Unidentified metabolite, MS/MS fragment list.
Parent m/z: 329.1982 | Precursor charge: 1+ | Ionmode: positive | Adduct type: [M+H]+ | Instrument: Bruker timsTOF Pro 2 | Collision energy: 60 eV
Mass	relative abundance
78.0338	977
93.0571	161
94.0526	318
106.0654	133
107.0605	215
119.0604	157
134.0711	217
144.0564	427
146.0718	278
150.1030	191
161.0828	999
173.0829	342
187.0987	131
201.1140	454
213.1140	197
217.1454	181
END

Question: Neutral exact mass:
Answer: 328.1899
Question: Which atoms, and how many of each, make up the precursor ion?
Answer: C18H25N4O2+
Question: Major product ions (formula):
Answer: 213.1140 C12H13N4+; 201.1140 C11H13N4+; 173.0829 C9H9N4+; 161.0828 C8H9N4+; 146.0718 C8H8N3+; 144.0564 C8H6N3+; 134.0711 C7H8N3+; 78.0338 C5H4N+
Question: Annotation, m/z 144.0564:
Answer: C8H6N3+
Question: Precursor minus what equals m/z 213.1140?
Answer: C6H12O2
Question: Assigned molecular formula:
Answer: C18H24N4O2
Question: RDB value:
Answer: 9
Question: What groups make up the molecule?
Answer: amide, pyridine, pyrazole
Question: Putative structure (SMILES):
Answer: C(C)(C)(C)c1cc(NC(=O)COCC2CC2)n(-c2ccccn2)n1
